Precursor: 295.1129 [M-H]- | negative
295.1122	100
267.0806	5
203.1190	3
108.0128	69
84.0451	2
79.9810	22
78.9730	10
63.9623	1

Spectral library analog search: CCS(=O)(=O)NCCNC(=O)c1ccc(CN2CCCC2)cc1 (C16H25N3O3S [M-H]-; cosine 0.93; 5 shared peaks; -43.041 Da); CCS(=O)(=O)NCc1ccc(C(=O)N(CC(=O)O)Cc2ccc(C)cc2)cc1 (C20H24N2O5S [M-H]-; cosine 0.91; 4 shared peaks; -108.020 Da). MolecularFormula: C14H20N2O3S. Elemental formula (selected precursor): C14H19N2O3S-. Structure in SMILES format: N(Cc1ccccc1CN1CCCC1=O)S(=O)(=O)CC. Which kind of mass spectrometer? Bruker timsTOF Pro 2. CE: 20/40/60 eV combined. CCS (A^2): 168.1.
